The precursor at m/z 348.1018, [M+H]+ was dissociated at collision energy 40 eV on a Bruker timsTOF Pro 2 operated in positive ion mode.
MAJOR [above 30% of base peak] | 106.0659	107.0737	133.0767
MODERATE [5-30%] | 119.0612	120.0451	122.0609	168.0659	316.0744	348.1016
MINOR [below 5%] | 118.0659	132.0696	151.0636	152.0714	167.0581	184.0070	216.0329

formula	C16H17N3O4S
fragments	133.0767 C8H9N2+, 107.0737 C7H9N+, 106.0659 C7H8N+
groups	ester; methoxy; sulfonamide; pyridine
smiles	COC(=O)c1cc(S(=O)(=O)N2CCc3ccncc3C2)cnc1C
